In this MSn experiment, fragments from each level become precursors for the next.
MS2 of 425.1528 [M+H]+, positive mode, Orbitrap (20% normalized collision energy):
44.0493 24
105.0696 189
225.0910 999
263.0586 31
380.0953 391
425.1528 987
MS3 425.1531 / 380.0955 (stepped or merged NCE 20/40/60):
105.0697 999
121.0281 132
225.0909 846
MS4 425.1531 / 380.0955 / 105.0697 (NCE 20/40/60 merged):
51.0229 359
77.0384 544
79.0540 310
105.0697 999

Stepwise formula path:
C23H25N2O4S+, minus C2H7N gives C21H18NO4S+, minus C13H9NO4S gives C8H9+
- Elemental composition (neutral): C23H24N2O4S
- What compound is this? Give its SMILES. CN(C)S(=O)(=O)c1ccc(NC(=O)c2ccc(OCCc3ccccc3)cc2)cc1
